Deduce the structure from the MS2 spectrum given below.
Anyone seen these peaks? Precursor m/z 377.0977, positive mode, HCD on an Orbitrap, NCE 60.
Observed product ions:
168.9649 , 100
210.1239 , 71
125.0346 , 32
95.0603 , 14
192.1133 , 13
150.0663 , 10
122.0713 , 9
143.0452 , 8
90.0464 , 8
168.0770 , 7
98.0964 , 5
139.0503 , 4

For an [M+H]+ ion, the uncharged species has mass 377.0977 - 1.0073 = 376.0904 Da.
Allowing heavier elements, C17H21BrN4O fits at +1.5 ppm (RDBE 9).
Assign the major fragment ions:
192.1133 C10H14N3O+, loss of C7H8BrN
168.9649 C7H6Br+, loss of C10H16N4O
150.0663 C7H8N3O+, loss of C10H14BrN
122.0713 C6H8N3+, loss of C11H14BrNO
98.0964 C6H12N+, loss of C11H10BrN3O
95.0603 C5H7N2+, loss of C12H15BrN2O
90.0464 C7H6+, loss of C10H16BrN4O
Substructure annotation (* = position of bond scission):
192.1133 *C(=O)c1cn2c(n1)CN(CCC)CC2
168.9649 *Cc1ccc(Br)cc1
150.0663 *C(=O)c1cn2c(n1)CN(*)CC2
122.0713 *c1cn2c(n1)CN(*)CC2
Which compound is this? N-[(4-BROMOPHENYL)METHYL]-7-PROPYL-5H,6H,7H,8H-IMIDAZO[1,2-A]PYRAZINE-2-CARBOXAMIDE, C17H21BrN4O, SMILES CCCN1CCn2cc(C(=O)NCc3ccc(Br)cc3)nc2C1.
